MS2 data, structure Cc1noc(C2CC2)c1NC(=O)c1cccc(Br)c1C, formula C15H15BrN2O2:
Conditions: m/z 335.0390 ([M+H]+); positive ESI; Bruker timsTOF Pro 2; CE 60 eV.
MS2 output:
89.0392;54
90.0469;100
168.9654;49
196.9594;3
